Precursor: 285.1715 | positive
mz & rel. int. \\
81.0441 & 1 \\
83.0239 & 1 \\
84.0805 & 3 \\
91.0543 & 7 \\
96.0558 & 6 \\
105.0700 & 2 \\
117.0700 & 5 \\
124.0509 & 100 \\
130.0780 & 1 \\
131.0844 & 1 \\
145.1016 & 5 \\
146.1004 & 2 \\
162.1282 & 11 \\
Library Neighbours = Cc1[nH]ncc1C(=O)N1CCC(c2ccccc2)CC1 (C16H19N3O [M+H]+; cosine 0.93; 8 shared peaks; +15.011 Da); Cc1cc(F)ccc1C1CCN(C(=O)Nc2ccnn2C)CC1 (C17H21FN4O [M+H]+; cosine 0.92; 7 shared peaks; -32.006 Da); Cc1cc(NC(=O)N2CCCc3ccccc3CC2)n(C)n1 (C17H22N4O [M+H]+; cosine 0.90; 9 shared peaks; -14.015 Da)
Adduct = [M+H]+
Formula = C16H20N4O
Fragments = 162.1282 C11H16N+; 124.0509 C5H6N3O+; 91.0543 C7H7+
Diagnostic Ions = 91.0543 = benzyl/tropylium, 84.0805 = tetrahydropyridinium (piperidine type)
Groups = urea; benzene ring; piperidine; pyrazole
Smiles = Cn1nccc1NC(=O)N1CCC(c2ccccc2)CC1
Name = N-(1-methyl-1H-pyrazol-5-yl)-4-phenylpiperidine-1-carboxamide
Instrument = Bruker timsTOF Pro 2
Collision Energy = 40 eV
Ccs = 177.4
